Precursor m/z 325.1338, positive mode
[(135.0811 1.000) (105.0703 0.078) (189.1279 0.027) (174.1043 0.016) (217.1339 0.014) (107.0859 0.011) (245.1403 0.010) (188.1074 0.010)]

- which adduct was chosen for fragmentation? [M+H]+
- Uncharged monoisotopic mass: 324.1256
- State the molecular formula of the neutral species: C14H20N4O3S
- Major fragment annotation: 135.0811 C9H11O+, 105.0703 C8H9+
- 2D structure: COc1cccc(Cn2nnc(C(C)(C)S(C)(=O)=O)n2)c1C
- What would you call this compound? 5-(2-methanesulfonylpropan-2-yl)-2-[(3-methoxy-2-methylphenyl)methyl]-2H-1,2,3,4-tetrazole
- Instrument: Bruker timsTOF Pro 2
- CE: 20 eV
- Collision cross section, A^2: 176.1
